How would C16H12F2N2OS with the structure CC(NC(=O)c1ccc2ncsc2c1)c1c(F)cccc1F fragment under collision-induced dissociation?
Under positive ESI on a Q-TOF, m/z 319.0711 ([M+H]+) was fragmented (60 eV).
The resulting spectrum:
74.0151 0.036 = C6H2+
75.0230 0.221 = C6H3+
77.0386 0.048 = C6H5+
95.0294 0.056 = C6H4F+
101.0387 1.000 = C8H5+
109.0108 0.297
121.0451 0.307 = C8H6F+
129.0450 0.056
134.0063 0.345 = C7H4NS+
135.0133 0.318 = C7H5NS+
136.0219 0.545 = C7H6NS+
141.0515 0.148 = C8H7F2+
142.0481 0.040
161.0174 0.057 = C8H5N2S+
162.0039 0.100
179.0278 0.103 = C8H7N2OS+
CCS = 171.4
